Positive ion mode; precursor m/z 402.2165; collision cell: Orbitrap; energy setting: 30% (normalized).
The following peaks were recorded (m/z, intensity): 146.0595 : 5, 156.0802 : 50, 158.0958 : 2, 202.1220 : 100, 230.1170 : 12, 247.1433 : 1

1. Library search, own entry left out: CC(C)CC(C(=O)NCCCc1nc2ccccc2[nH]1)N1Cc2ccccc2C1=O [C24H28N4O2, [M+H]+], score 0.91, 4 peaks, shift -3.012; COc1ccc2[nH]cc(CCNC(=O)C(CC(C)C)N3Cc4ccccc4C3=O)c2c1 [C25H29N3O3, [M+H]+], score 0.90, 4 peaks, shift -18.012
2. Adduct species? [M+H]+
3. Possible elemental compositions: C17H37ClNO5P (-1.4 ppm), C11H32N9O3PS (+1.4 ppm), C25H27N3O2 (-2.8 ppm), C19H32ClF4NO (-4.1 ppm); 38 CHNOPSFCl formulas within 5 ppm
4. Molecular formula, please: C25H27N3O2
5. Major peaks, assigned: 230.1170 C14H16NO2+; 202.1220 C13H16NO+; 156.0802 C11H10N+
6. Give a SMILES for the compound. CC(C)CC(C(=O)N1CCc2[nH]c3ccccc3c2C1)N1Cc2ccccc2C1=O
